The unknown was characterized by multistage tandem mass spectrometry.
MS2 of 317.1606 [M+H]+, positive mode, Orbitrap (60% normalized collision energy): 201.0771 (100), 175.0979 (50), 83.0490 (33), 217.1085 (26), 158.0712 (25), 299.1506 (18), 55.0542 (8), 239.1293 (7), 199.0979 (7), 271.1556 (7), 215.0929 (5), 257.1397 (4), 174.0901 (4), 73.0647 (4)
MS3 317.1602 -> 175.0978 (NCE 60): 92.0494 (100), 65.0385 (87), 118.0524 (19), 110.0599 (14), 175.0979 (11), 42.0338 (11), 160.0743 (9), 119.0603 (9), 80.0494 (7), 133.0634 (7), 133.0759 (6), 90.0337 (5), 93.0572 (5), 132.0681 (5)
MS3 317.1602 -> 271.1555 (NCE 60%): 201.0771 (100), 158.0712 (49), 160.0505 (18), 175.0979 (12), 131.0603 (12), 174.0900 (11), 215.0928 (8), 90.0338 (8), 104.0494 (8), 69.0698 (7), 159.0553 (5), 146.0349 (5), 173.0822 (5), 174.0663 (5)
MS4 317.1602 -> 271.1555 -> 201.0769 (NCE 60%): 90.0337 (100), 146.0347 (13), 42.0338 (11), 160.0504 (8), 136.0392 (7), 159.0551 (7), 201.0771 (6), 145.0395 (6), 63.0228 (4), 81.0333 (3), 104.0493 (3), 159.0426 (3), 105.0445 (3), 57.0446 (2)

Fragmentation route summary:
C16H21N4O3+ -(C7H10O3)-> C9H11N4+
C16H21N4O3+ -(CH2O2)-> C15H19N4O+ -(C5H10)-> C10H9N4O+
FORMULA: C16H20N4O3
SMILES: Cn1cnnc1-c1cccc(NC(=O)CC(C)(C)CC(=O)O)c1
